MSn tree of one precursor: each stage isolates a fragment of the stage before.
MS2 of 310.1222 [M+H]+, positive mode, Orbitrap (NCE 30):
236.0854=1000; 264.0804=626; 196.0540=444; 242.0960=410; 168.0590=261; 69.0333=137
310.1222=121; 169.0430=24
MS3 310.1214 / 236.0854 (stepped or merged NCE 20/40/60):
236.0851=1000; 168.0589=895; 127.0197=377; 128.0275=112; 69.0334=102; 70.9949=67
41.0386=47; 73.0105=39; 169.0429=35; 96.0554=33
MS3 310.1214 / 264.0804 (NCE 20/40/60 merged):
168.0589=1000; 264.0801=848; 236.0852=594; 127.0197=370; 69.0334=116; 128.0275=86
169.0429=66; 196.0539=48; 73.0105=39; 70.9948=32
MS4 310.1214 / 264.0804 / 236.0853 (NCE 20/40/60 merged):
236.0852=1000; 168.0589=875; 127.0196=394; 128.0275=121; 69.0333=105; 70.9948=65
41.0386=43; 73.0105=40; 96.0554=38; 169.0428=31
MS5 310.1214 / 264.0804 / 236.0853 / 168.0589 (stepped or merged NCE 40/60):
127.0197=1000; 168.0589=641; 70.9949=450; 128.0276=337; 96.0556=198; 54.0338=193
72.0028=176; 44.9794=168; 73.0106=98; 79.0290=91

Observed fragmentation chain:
C14H20N3O3S+, minus C3H6O2 gives C11H14N3OS+
C14H20N3O3S+, minus C2H6O gives C12H14N3O2S+, minus CO gives C11H14N3OS+, minus C4H4O gives C7H10N3S+
Formula: C14H19N3O3S
Smiles: CCOC(=O)C(CC)Sc1ccc(NC(=O)C2CC2)nn1
